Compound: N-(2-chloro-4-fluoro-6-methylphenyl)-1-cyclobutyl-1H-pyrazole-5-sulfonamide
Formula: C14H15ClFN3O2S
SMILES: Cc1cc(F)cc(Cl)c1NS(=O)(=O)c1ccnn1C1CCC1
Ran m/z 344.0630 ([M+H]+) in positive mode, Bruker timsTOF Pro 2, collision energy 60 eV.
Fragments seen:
+++, >30%:
124.0561 [C7H7FN+], 158.0174 [C7H6ClFN+], 159.0248
+, <5%:
79.0285 [C4H3N2+], 94.0532, 95.0294 [C6H4F+], 97.0451, 109.0447 [C7H6F+], 121.0761 [C7H9N2+], 122.0397 [C7H5FN+], 136.0569, 172.0324
